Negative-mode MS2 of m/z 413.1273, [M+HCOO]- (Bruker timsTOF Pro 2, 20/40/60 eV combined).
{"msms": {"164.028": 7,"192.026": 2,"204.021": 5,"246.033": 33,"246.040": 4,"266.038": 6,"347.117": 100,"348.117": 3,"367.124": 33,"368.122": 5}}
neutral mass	368.1303
candidate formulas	C12H25N4O5PS (+2.1 ppm), C18H22ClFN2O3 (-3.3 ppm), C14H25F5OS2 (+6.5 ppm); 106 CHNOPSFCl formulas within 10 ppm
formula	C18H22ClFN2O3
precursor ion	C19H23ClFN2O5-
neutral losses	CH2O2 (formic acid from the adduct) to 367.124
smiles	O=C(CCC(=O)N1CCC(O)CC1)NC1CC1c1c(F)cccc1Cl
